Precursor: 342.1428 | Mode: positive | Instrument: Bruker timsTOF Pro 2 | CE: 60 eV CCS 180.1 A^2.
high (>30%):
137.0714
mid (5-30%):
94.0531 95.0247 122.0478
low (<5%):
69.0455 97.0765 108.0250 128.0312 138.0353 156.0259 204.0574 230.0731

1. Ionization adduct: [M+H]+
2. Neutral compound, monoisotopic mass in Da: 341.1351
3. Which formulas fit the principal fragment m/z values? 137.0714 C7H9N2O+, 122.0478 C6H6N2O+, 94.0531 C5H6N2+
4. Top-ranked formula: C16H18F3N3O2
5. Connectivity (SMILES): CCn1nc(C(C)C)cc1C(=O)Nc1ccc(F)cc1OC(F)F
